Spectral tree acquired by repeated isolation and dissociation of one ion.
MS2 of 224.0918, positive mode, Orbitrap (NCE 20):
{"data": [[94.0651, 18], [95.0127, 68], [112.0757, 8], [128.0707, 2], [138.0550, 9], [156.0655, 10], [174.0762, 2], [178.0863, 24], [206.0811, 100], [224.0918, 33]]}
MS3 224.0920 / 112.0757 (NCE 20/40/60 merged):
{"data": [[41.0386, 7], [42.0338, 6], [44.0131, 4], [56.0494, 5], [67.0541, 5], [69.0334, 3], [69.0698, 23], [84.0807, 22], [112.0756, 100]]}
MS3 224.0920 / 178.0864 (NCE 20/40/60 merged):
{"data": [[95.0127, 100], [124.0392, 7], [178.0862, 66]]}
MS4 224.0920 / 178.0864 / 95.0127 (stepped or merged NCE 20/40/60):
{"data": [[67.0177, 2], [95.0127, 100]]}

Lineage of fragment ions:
C11H14NO4+, minus C5H4O3 gives C6H10NO+
C11H14NO4+, minus CH2O2 gives C10H12NO2+, minus C5H9N gives C5H3O2+
adduct	[M+H]+
formula	C11H13NO4
smiles	O=C(O)C1CCCN(C(=O)c2ccco2)C1
